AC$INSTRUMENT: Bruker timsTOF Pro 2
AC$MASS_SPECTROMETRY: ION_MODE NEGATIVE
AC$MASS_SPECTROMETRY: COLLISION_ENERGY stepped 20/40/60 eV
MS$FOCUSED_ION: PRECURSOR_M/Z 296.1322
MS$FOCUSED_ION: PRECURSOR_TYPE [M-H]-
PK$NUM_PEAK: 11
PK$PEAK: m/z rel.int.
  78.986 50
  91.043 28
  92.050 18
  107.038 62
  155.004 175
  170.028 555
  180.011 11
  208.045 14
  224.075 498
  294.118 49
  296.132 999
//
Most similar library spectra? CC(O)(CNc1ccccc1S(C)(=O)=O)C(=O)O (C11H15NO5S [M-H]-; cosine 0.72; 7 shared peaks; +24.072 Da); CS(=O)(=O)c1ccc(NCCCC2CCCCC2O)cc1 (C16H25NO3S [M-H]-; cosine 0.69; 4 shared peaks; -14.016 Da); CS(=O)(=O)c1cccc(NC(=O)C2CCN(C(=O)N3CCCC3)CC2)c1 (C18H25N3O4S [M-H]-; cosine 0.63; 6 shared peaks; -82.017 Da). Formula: C15H23NO3S. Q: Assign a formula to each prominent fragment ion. 224.075 C11H14NO2S-; 170.028 C7H8NO2S-; 155.004 C6H5NO2S-. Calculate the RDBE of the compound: 5. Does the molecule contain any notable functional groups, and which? sulfone; alcohol; aniline nitrogen; benzene ring. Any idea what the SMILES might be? CC(C)C(O)C1(CNc2ccccc2S(C)(=O)=O)CC1.
